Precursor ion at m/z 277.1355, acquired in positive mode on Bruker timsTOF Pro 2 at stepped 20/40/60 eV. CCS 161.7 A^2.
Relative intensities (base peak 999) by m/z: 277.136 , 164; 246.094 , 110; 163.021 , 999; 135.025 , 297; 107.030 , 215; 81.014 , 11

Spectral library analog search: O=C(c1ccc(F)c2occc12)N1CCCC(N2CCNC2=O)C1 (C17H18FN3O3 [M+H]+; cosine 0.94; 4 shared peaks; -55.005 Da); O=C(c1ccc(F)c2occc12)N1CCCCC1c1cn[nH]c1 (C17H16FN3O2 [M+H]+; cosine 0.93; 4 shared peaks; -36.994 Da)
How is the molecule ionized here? [M+H]+
Calc. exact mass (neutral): 276.1274
Possible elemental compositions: C10H20F4N2S (-0.4 ppm), C16H21O2P (+1.1 ppm), C15H17FN2O2 (+3.0 ppm), C10H17F5N2O (+7.7 ppm); 19 CHNOPSFCl formulas within 10 ppm
Molecular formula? C15H17FN2O2
Major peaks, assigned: 163.021 C9H4FO2+, 135.025 C8H4FO+, 107.030 C7H4F+
Any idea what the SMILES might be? CNC1CCN(C(=O)c2ccc(F)c3occc23)CC1
